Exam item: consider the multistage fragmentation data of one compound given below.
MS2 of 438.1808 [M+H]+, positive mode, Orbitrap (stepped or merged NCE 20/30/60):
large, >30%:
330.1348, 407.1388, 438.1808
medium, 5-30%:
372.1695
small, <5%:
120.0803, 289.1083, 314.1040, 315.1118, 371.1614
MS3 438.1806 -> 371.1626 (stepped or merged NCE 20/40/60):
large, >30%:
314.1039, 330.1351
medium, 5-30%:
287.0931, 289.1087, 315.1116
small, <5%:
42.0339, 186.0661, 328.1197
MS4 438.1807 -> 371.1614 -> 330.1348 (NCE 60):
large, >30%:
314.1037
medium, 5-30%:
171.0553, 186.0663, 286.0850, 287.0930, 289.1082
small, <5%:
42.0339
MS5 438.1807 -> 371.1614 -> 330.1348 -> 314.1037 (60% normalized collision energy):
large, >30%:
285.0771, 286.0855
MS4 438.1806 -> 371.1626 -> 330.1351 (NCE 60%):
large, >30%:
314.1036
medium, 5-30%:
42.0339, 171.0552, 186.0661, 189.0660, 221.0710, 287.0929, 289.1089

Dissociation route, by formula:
C22H25ClN7O+ -(CH6ClN)-> C21H19N6O+ -(C2H3N)-> C19H16N5O+ -(CH4)-> C18H12N5O+
formula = C22H24ClN7O
smiles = c1(N2CCNCC2)ccc(Nc2ncc(Cl)c(Nc3ccccc3C(=O)NC)n2)cc1
